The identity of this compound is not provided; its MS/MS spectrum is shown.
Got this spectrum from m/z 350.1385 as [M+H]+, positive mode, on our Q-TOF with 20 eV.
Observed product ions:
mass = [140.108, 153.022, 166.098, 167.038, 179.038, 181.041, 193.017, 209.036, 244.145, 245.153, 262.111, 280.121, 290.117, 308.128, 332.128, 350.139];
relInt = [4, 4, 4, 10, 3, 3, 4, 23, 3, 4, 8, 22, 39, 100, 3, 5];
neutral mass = 349.1306
precursor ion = C16H21ClN5O2+
fragments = 308.128 C14H19ClN5O+, 290.117 C14H17ClN5+, 167.038 C8H8ClN2+
neutral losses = C2H2O (ketene) to 308.128
formula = C16H20ClN5O2
rdbe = 9
groups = amide; benzene ring; aryl chloride
smiles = CC(=O)Nc1ccc(Cl)cc1NC(=O)c1cn(CCC(C)C)nn1
